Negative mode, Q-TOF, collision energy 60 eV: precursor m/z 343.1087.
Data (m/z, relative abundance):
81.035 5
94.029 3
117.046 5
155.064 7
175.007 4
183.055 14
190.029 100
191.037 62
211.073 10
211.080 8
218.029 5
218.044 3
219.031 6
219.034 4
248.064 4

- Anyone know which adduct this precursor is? [M-H]-
- Which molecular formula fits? C16H17ClN6O
- Structure, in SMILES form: Cc1[nH]c(-c2cccc(Cl)c2)nc1C(=O)N(C)Cc1ncnn1C
- Title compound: 2-(3-chlorophenyl)-N,5-dimethyl-N-[(1-methyl-1H-1,2,4-triazol-5-yl)methyl]-1H-imidazole-4-carboxamide
